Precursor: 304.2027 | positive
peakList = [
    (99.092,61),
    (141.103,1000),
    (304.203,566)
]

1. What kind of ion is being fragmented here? [M+H]+
2. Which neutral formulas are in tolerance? C17H25N3O2 (+2.5 ppm), C10H22FN9O (+7.5 ppm), C14H29N3O2S (-8.7 ppm); 10 CHNOPSFCl formulas within 10 ppm
3. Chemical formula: C17H25N3O2
4. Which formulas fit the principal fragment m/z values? 141.103 C7H13N2O+; 99.092 C5H11N2+
5. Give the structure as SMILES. c1cc(C)c(C)c(NC(=O)CCN2CCN(C(C)=O)CC2)c1
6. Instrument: Bruker timsTOF Pro 2
7. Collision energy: 20 eV
8. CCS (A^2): 180.4
